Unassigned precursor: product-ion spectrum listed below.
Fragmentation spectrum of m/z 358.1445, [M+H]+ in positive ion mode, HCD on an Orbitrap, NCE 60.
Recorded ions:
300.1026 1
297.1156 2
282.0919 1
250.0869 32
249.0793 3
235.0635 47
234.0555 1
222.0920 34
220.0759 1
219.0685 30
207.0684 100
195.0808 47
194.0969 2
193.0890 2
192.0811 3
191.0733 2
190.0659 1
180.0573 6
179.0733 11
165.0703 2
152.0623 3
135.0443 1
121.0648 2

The [M+H]+ assignment implies a neutral mass of 358.1445 - 1.0073 = 357.1372 Da.
Candidates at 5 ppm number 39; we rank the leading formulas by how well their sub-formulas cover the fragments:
C23H19NO3 +2.0 ppm, 100%
C18H20ClN5O +4.4 ppm, 100%
C17H20N5O2P +4.9 ppm, 100%
C13H17F2N7O3 +3.2 ppm, 99%
C16H19N7OS +0.1 ppm, 98%
Tie-break: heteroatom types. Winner C23H19NO3 (+2.0 ppm, RDBE 15); runner-up C18H20ClN5O needs more element kinds.
Which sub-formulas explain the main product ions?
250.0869 C16H12NO2+, loss of C7H8O
235.0635 C15H9NO2+, loss of C8H11O
222.0920 C15H12NO+, loss of C8H8O2
207.0684 C14H9NO+, loss of C9H11O2
195.0808 C14H11O+, loss of C9H9NO2
The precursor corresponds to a C23H19NO3 species with structure COc1ccc(C(=C2C(=O)Nc3ccccc32)c2ccc(OC)cc2)cc1.
